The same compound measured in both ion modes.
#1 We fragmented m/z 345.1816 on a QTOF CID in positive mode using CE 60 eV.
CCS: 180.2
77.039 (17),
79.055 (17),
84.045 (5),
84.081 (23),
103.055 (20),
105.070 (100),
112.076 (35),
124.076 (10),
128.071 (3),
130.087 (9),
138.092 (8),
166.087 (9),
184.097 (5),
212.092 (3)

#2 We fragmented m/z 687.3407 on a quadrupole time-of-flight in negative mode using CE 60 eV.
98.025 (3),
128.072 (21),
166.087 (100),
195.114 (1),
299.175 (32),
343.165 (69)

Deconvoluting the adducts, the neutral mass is 344.1743 from 345.1816 as [M+H]+, 344.1740 from 687.3407 as [2M-H]-.
formula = C19H24N2O4
fragments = from the [2M-H]- precursor, 343.165 C19H23N2O4-; 299.175 C18H23N2O2-; 166.087 C9H12NO2-; 128.072 C6H10NO2-
smiles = C(=O)(O)C1CCCN(C(=O)C2CC(=O)N(C(C)c3ccccc3)C2)C1
